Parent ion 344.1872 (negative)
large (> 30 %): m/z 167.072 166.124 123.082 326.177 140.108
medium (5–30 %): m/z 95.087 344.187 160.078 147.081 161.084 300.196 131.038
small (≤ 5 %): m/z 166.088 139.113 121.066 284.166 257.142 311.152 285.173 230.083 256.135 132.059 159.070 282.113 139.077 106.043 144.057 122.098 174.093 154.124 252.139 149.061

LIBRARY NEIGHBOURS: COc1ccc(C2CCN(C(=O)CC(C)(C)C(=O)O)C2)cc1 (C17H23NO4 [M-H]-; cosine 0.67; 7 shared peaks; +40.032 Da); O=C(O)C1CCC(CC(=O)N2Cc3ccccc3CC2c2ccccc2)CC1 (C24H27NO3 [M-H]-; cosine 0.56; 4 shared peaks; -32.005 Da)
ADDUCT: [M-H]-
FORMULA: C20H27NO4
NAME: 1-[2-(8-methoxy-2,3,4,5-tetrahydro-1H-1-benzazepin-1-yl)-2-oxoethyl]cyclohexane-1-carboxylic acid
SMILES: COc1ccc2c(c1)N(C(=O)CC1(C(=O)O)CCCCC1)CCCC2
INSTRUMENT: Bruker timsTOF Pro 2
COLLISION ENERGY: 40 eV
CCS: 183.8
